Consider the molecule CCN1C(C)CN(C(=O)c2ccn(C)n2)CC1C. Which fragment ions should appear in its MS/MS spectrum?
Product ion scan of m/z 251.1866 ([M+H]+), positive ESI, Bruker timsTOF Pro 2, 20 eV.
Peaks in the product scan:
strong (>30%): 194.129 [C10H16N3O+] 206.129 [C11H16N3O+] 251.187 [C13H23N4O+]
medium (5-30%): 109.040 [C5H5N2O+] 166.098 [C8H12N3O+]
weak (<5%): 86.096 [C5H12N+]
Collision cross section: 159.1
